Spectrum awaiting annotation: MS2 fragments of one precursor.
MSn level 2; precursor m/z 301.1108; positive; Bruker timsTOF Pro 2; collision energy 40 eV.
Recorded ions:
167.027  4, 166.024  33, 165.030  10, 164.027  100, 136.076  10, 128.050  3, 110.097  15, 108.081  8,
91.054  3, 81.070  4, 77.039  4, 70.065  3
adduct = [M+H]+
formula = C17H17ClN2O
groups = amide, benzene ring, indole, piperidine, aryl chloride, alkyne
smiles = C#CC1CCCN(C(=O)Cc2c[nH]c3cccc(Cl)c23)C1
